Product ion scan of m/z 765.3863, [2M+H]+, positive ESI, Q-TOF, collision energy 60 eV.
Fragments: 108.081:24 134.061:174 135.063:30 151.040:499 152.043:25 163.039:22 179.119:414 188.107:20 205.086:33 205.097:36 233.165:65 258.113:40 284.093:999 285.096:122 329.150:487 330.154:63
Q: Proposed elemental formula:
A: C22H26N2O4
Q: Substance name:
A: 3-[2-(cyclopropylmethoxy)-4-methoxybenzamido]-N-ethyl-4-methylbenzamide
Q: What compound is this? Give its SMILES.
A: C(=O)(Nc1cc(C(=O)NCC)ccc1C)c1ccc(OC)cc1OCC1CC1
